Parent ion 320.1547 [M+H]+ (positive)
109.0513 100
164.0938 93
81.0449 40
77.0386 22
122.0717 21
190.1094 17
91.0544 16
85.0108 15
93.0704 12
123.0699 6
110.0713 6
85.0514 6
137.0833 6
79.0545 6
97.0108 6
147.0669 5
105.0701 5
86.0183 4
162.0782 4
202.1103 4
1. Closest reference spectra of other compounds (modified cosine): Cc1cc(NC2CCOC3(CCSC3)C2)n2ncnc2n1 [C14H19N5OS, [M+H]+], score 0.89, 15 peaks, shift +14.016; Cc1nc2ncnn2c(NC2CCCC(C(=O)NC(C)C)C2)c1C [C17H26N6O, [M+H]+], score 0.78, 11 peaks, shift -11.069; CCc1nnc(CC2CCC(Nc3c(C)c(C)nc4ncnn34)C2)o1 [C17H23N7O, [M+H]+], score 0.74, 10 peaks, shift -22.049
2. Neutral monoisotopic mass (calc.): 319.1467
3. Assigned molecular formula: C15H21N5OS
4. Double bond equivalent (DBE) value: 8
5. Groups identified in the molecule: thioether, pyrimidine
6. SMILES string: C1C(Nc2c(C)c(C)nc3ncnn23)CCOC12CCSC2
7. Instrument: Bruker timsTOF Pro 2
8. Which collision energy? 60 eV
9. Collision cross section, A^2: 176.6
